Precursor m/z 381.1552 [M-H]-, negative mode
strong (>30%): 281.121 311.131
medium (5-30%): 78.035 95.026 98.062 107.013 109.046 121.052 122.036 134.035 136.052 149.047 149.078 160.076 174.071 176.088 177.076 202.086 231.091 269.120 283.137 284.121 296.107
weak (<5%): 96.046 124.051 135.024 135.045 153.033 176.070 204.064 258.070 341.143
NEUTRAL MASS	382.1617
FORMULA	C18H21F3N4O2
PRECURSOR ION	C18H20F3N4O2-
FRAGMENTS	311.131 C17H16FN4O-, 281.121 C16H14FN4-, 109.046 C7H6F-
SMILES	Cn1ncc(NC(=O)N2CCC(CO)(Cc3ccc(F)cc3)C2)c1C(F)F
INSTRUMENT	Bruker timsTOF Pro 2
COLLISION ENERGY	40 eV
CCS	188.8
